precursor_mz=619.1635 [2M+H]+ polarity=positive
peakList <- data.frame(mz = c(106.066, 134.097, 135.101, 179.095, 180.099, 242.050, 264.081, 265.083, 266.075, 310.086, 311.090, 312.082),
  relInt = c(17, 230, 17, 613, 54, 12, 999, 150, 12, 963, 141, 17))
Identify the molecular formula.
C13H15N3O4S
Note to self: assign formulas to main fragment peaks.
134.097 C9H12N+
Connectivity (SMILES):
CC(C)(C(=O)O)c1ccc(NS(=O)(=O)c2cnc[nH]2)cc1
Instrument:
Bruker timsTOF Pro 2
CE:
40 eV
Collision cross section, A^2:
229.9
